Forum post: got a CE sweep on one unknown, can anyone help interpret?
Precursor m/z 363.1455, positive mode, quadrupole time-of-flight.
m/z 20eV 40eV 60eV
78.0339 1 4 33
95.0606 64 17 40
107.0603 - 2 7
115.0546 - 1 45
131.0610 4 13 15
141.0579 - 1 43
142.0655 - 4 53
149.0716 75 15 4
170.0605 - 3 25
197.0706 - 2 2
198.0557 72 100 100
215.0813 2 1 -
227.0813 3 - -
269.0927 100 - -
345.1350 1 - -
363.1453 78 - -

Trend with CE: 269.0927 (C15H13N2O3+) dominant early, 198.0557 (C12H8NO2+) dominant late.
Adduct	[M+H]+
Formula	C20H18N4O3
Name	N-(pyridin-2-yl)-3-{[4-(pyridin-3-yloxy)phenyl]formamido}propanamide
Smiles	c1cccnc1NC(=O)CCNC(=O)c1ccc(Oc2cccnc2)cc1
